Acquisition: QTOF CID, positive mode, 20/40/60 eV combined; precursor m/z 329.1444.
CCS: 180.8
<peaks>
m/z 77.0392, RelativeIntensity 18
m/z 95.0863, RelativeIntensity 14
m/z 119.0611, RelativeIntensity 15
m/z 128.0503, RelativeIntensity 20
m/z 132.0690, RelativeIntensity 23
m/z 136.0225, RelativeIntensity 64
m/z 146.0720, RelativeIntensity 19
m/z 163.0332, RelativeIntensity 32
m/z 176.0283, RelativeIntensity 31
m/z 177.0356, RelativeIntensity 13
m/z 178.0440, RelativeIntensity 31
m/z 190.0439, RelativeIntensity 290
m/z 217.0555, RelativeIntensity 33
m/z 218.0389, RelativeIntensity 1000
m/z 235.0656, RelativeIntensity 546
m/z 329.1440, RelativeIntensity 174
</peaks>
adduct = [M+H]+
neutral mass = 328.1358
formula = C17H20N4OS
rdbe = 10
name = N-(3-ethylpent-1-yn-3-yl)-2-[(4-phenyl-4H-1,2,4-triazol-3-yl)sulfanyl]acetamide
smiles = C(C)C(C#C)(CC)NC(=O)CSc1nncn1-c1ccccc1
